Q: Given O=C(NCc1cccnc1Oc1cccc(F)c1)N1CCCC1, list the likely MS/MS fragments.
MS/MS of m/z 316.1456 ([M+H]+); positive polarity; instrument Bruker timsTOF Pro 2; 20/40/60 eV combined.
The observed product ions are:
72.0806 7 [C4H10N+],
78.0339 8 [C5H4N+],
98.0603 42 [C5H8NO+],
127.0545 9,
146.0503 8,
147.0605 13,
154.0655 14 [C11H8N+],
172.0560 4 [C11H7FN+],
174.0720 24 [C11H9FN+],
182.0607 5,
184.0561 4 [C12H7FN+],
190.0665 11 [C11H9FNO+],
201.0584 7 [C12H8FNO+],
202.0668 100 [C12H9FNO+],
245.0725 12 [C13H10FN2O2+],
316.1461 51 [C17H19FN3O2+]
Ion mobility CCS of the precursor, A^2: 176.0
